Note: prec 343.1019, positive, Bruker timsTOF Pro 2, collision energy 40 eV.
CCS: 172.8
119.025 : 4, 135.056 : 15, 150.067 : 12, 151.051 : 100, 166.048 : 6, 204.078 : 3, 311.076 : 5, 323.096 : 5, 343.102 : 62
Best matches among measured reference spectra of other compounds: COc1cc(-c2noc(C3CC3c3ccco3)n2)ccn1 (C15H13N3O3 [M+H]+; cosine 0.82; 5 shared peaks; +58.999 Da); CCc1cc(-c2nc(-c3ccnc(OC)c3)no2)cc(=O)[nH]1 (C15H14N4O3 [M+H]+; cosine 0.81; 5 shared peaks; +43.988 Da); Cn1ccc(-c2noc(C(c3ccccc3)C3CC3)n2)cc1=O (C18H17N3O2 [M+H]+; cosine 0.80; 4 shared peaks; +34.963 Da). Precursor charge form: [M+H]+. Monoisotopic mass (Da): 342.0940. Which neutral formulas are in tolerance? C9H19FN6O3S2 (+0.6 ppm), C14H13F3N4O3 (+1.9 ppm), C14H21F3O2S2 (+3.3 ppm), C12H19FO10 (-4.7 ppm), C14H25Cl2O3P (+8.1 ppm); 93 CHNOPSFCl formulas within 10 ppm. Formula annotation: C14H13F3N4O3. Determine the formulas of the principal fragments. 323.096 C14H13F2N4O3+; 311.076 C13H10F3N4O2+; 166.048 C6H7F3NO+; 151.051 C7H7N2O2+. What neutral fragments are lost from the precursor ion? FH (hydrogen fluoride) to 323.096, CH4O (methanol) to 311.076. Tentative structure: COc1cc(-c2noc(C3CC(=O)N(CC(F)(F)F)C3)n2)ccn1.
